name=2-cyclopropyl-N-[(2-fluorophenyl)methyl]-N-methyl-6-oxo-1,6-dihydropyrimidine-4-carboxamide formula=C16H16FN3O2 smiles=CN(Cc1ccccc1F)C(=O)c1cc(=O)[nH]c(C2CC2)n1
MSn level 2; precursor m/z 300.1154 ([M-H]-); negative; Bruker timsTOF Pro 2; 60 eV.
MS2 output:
65.9976 (53), 66.0335 (12), 67.0068 (10), 75.0247 (16), 82.0301 (8), 94.0306 (10), 116.0513 (8), 118.0275 (8, C7H4NO-), 118.0309 (9), 128.0504 (10, C9H6N-), 133.0397 (43, C7H5N2O-), 134.0478 (100, C7H6N2O-), 135.0552 (27, C7H7N2O-), 148.0639 (14), 162.0668 (11, C8H8N3O-), 180.0294 (11), 181.0381 (17), 183.0321 (9), 184.0399 (29), 198.0428 (30)
